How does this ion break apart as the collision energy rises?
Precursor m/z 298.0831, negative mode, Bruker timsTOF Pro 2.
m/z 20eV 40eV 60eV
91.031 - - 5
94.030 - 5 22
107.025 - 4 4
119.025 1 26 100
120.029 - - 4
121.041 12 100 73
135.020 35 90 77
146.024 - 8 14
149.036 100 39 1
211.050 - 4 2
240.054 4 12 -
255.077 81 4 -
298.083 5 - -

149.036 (C7H5N2O2-) rules the low-energy spectrum, and 119.025 (C6H3N2O-) rules the high-energy one.
Adduct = [M-H]-
Fragments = 149.036 C7H5N2O2-; 146.024 C8H4NO2-; 135.020 C6H3N2O2-; 121.041 C6H5N2O-; 119.025 C6H3N2O-
Formula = C15H13N3O4
Smiles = COc1cccc(NC(=O)Cn2c(=O)oc3cccnc32)c1
